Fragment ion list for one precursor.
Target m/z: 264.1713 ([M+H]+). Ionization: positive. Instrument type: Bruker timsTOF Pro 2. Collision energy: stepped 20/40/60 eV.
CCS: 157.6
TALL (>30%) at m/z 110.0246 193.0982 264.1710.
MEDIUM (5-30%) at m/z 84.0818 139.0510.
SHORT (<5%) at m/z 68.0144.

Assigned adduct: [M+H]+. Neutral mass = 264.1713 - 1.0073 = 263.1640 Da.
The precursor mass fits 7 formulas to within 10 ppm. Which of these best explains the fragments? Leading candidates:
C7H21N9S -0.1 ppm, 46%
C14H21N3O2 +2.5 ppm, 100%
C12H26NO3P -3.8 ppm, 51%
C9H22ClN7 +5.7 ppm, 99%
C7H18FN9O +8.3 ppm, 47%
C9H22ClN7 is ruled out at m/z 68.0144, a fragment that C14H21N3O2 explains as C3H2NO+.
Result: C14H21N3O2 explains the most MS/MS signal at +2.5 ppm, RDBE 6.
Which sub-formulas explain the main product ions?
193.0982 C10H13N2O2+, loss of pyrrolidine (C4H9N)
139.0510 C6H7N2O2+, loss of C8H15N
110.0246 C5H4NO2+, loss of C9H18N2
84.0818 C5H10N+, loss of C9H12N2O2; tetrahydropyridinium (piperidine type)
Fragments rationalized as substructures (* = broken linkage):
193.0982 *C1CCCN(C(=O)c2ncoc2C)C1
110.0246 *C(=O)c1ncoc1C
Taken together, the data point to Cc1ocnc1C(=O)N1CCCC(N2CCCC2)C1 (C14H21N3O2).
